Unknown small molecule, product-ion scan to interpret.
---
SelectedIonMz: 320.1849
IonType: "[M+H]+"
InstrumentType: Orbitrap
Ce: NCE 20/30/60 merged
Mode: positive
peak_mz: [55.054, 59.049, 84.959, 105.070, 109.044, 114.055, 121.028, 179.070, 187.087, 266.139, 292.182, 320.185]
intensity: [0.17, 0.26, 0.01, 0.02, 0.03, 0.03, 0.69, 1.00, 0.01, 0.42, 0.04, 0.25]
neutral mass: 319.1784
precursor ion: C18H26NO4+
fragments: 266.139 C14H20NO4+; 179.070 C10H11O3+; 121.028 C7H5O2+
formula: C18H25NO4
rdbe: 7
groups: amide; methoxy; benzene ring; pyrrolidine
smiles: COCCOc1ccc(C(=O)N2CCC(OCC3CC3)C2)cc1
